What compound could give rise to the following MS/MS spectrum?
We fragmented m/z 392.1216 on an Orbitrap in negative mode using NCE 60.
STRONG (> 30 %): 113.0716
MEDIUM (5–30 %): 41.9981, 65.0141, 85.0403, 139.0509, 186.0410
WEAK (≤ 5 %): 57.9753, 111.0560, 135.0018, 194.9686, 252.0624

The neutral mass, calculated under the [M-H]- assumption, is 392.1216 + 1.0073 = 393.1289 Da.
Within 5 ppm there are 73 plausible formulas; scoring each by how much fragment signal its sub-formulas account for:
C17H23N5O2S2 -1.1 ppm, 100%
C14H21F2N5O4S +1.6 ppm, 100%
C12H26F2N3O5PS -2.6 ppm, 100%
Explained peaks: C17H23N5O2S2 ties C14H21F2N5O4S. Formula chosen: C17H23N5O2S2 (-1.1 ppm, RDBE 9).
Reading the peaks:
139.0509 C6H7N2O2-, loss of C11H15N3S2
113.0716 C5H9N2O-, loss of C12H13N3OS2
111.0560 C5H7N2O-, loss of C12H15N3OS2
85.0403 C3H5N2O-, loss of C14H17N3OS2
65.0141 C3HN2-, loss of C14H21N3O2S2
41.9981 CNO-, loss of C16H22N4OS2; cyanate
Interpreted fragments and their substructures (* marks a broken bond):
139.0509 *C(=O)N1CCCC1C(N)=O
113.0716 *N1CCCC1C(N)=O
111.0560 *N1CCCC1C(N)=O
The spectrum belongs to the C17H23N5O2S2 compound Cc1nc(NC(=O)N2CCCC2C(N)=O)sc1-c1csc(C(C)(C)C)n1.
Which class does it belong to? Carboxylic acids and derivatives / Amino acids, peptides, and analogues
